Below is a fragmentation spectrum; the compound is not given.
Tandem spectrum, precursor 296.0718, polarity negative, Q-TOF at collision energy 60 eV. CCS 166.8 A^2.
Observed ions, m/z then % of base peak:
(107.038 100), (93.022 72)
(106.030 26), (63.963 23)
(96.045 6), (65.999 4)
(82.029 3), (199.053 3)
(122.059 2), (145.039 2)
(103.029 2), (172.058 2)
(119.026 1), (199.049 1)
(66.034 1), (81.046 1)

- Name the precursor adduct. [M-H]-
- neutral_monoisotopic_mass: 297.0783
- Best-matching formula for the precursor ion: C12H14N3O4S-
- Major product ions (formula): 107.038 C6H5NO-; 106.030 C6H4NO-; 96.045 C5H6NO-; 93.022 C5H3NO-; 82.029 C4H4NO-; 63.963 O2S-
- Calculated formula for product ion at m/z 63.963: O2S-
- To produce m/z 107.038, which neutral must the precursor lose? C6H9N2O3S
- Proposed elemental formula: C12H15N3O4S
- Total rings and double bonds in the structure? 7
- What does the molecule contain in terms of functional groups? methoxy; sulfonamide; pyridine
- Write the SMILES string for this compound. COc1cc(CNS(=O)(=O)c2c(C)noc2C)ccn1
